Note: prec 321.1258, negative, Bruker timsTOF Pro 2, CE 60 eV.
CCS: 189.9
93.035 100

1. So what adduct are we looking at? [M-H]-
2. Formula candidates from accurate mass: C9H19FN8O2S (-1.5 ppm), C10H23N6O2PS (-3.1 ppm), C19H18N2O3 (+4.1 ppm), C14H19ClN6O (+6.8 ppm), C13H19N6O2P (+7.3 ppm); 47 CHNOPSFCl formulas within 10 ppm
3. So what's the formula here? C19H18N2O3
4. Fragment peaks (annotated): 93.035 C6H5O-
5. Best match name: 2,4-dimethyl-N-[4-(phenoxymethyl)phenyl]-1,3-oxazole-5-carboxamide
6. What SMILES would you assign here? Cc1nc(C)c(C(=O)Nc2ccc(COc3ccccc3)cc2)o1
